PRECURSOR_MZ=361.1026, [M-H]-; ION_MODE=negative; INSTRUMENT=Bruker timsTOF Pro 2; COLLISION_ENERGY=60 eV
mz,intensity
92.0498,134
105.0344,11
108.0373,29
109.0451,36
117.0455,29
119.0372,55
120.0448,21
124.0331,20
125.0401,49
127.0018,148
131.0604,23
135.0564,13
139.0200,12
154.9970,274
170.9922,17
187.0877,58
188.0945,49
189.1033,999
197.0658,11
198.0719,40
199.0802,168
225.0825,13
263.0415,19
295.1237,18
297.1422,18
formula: C18H19FN2O3S
smiles: Cc1ccc(F)cc1S(=O)(=O)Nc1ccc(C(=O)N2CCCC2)cc1
